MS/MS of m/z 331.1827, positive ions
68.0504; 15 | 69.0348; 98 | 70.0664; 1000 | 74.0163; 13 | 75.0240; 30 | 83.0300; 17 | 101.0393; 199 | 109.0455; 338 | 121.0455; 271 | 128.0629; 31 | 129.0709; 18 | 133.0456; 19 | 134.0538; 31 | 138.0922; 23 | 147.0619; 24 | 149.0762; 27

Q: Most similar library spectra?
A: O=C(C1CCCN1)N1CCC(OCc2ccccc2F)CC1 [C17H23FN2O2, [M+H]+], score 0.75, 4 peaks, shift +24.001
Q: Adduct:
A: [M+H]+
Q: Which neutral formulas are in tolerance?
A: C19H23FN2O2 (+3.2 ppm), C17H31O2PS (-8.5 ppm), C13H28ClFN2O4 (+9.9 ppm); 38 CHNOPSFCl formulas within 10 ppm
Q: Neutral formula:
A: C19H23FN2O2
Q: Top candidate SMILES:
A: O=C(NCC1(c2ccc(F)cc2)CC1)C1CCCN1C(=O)C1CC1
Q: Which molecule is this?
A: 1-cyclopropanecarbonyl-N-{[1-(4-fluorophenyl)cyclopropyl]methyl}pyrrolidine-2-carboxamide
Q: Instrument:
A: Bruker timsTOF Pro 2
Q: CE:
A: 60 eV
Q: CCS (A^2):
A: 176.5
